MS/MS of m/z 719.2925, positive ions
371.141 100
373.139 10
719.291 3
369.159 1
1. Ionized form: [2M+Na]+
2. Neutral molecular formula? C18H24N2O3S
3. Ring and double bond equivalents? 8
4. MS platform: Bruker timsTOF Pro 2
5. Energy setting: 20 eV
6. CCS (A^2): 288.7
